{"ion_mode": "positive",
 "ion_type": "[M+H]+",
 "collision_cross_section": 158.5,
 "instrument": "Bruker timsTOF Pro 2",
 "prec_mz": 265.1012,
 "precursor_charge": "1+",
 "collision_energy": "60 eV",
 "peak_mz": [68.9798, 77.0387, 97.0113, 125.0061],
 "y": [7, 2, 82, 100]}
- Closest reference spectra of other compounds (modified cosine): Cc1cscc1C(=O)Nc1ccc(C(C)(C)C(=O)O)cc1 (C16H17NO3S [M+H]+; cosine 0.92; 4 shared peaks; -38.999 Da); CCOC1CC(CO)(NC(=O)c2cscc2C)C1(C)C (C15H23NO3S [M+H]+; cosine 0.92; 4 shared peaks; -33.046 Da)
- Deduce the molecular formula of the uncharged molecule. C13H16N2O2S
- Proposed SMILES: O=C1CC2CCC(CN1)N2C(=O)c1cscc1C
- What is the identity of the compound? 9-(4-methylthiophene-3-carbonyl)-3,9-diazabicyclo[4.2.1]nonan-4-one
